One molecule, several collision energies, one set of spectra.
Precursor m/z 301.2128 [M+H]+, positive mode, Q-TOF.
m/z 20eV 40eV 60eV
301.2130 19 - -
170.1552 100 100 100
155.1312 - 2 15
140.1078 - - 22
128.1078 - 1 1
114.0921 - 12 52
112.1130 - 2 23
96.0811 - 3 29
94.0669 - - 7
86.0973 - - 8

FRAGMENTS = 170.1552 C10H20NO+; 155.1312 C9H17NO+; 140.1078 C8H14NO+; 114.0921 C6H12NO+; 112.1130 C7H14N+; 96.0811 C6H10N+
FORMULA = C15H28N2O4
SMILES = N(C)(CCC(=O)O)C(=O)C(C(C)C)N1CC(C)OC(C)C1
